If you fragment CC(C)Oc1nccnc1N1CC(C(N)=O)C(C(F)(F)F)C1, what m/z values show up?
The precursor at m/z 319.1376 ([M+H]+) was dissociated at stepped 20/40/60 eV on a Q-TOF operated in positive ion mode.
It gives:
95.024 (5, C4H3N2O+), 98.040 (3), 124.051 (7), 148.038 (8, C6H5F3N+), 166.048 (11, C6H7F3NO+), 167.044 (4, C5H6F3N2O+), 172.051 (7, C9H6N3O+), 173.059 (3), 174.051 (3), 187.048 (3, C8H6F3N2+), 192.057 (6), 194.053 (6), 212.064 (7), 222.048 (3), 232.070 (22, C9H9F3N3O+), 240.059 (9, C10H8F2N3O2+), 242.054 (39, C10H7F3N3O+), 260.065 (80, C10H9F3N3O2+), 277.091 (100, C10H12F3N4O2+), 319.138 (38, C13H18F3N4O2+)
CCS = 165.0
